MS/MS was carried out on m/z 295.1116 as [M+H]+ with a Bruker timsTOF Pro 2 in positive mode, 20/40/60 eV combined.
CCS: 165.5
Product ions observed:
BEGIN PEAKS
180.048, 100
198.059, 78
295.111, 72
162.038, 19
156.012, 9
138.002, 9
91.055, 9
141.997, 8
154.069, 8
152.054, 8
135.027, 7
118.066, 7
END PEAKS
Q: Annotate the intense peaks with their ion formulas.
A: 198.059 C9H12NO2S+; 180.048 C9H10NOS+; 162.038 C9H8NS+; 156.012 C6H6NO2S+; 138.002 C6H4NOS+
Q: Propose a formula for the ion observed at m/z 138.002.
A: C6H4NOS+
Q: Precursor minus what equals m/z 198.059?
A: C5H7NO
Q: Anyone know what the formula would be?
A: C14H18N2O3S
Q: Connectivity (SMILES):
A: O=C1CC(COC(=O)c2scnc2C2CCCC2)CN1
